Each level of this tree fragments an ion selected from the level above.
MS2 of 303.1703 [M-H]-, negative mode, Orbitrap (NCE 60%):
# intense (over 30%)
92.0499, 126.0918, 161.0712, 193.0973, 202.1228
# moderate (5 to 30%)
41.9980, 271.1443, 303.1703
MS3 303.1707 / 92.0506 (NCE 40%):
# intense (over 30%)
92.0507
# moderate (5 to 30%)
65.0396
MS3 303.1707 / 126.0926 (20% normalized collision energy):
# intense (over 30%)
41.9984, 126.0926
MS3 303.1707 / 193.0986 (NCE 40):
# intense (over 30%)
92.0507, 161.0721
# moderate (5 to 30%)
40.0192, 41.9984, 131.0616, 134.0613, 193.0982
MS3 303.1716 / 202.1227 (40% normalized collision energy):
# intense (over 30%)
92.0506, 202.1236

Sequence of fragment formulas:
C17H23N2O3-, minus C11H17NO3 gives C6H6N-
C17H23N2O3-, minus C10H11NO2 gives C7H12NO-
C17H23N2O3-, minus C7H10O gives C10H13N2O2-
C17H23N2O3-, minus C4H7NO2 gives C13H16NO-
1. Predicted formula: C17H24N2O3
2. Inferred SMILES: COCCNC(=O)c1cccc(NC(=O)C2CCCCC2)c1
3. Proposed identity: 3-[(cyclohexylcarbonyl)amino]-N-(2-methoxyethyl)benzamide
